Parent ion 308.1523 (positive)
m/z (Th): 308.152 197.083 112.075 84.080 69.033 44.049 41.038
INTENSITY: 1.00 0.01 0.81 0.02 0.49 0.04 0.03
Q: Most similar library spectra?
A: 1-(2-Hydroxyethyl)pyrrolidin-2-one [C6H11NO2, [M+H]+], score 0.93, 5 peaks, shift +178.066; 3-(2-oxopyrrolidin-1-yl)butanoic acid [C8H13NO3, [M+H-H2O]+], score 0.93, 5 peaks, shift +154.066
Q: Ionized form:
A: [M+H]+
Q: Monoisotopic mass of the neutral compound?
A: 307.1451
Q: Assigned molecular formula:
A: C16H22ClN3O
Q: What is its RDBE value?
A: 7
Q: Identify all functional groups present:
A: amide, tertiary amine, aniline nitrogen, benzene ring, piperazine, aryl chloride
Q: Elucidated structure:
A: O=C(NCCN1CCN(c2ccc(Cl)cc2)CC1)C1CC1
Q: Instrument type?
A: Orbitrap ID-X
Q: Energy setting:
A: stepped or merged NCE 15/20/30/60
